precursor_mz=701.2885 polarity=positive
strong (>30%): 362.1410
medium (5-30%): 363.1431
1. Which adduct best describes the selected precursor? [2M+Na]+
2. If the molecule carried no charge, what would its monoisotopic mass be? 339.1504
3. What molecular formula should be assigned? C17H25NO4S
4. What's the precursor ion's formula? C34H50N2NaO8S2+
5. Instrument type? Bruker timsTOF Pro 2
6. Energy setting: 60 eV
7. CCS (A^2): 262.9
